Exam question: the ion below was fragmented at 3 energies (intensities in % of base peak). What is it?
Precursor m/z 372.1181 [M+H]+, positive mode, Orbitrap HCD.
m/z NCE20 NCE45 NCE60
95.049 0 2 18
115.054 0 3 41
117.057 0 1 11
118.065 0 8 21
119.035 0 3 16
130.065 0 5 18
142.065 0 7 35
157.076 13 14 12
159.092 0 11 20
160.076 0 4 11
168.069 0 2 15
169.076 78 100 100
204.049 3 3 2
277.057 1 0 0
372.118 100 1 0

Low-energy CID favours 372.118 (C17H13F3N7+), whereas high-energy CID favours 169.076 (C11H9N2+).
- Label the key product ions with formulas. 169.076 C11H9N2+; 159.092 C10H11N2+; 157.076 C10H9N2+; 142.065 C10H8N+; 119.035 C5H3N4+
- Composition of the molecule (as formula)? C17H12F3N7
- Deduced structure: FC(F)(F)c1nc(N2Cc3cnn(-c4ccccc4)c3C2)c2[nH]cnc2n1
